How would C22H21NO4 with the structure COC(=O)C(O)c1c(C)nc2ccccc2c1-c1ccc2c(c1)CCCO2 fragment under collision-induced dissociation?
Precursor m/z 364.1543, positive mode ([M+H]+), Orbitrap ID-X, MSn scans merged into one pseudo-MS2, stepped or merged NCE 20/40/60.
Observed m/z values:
152.062 17
194.096 43
222.091 100
230.096 35
231.104 64
248.107 32
259.099 45
260.107 15
276.102 35
287.130 25
289.110 20
304.133 31
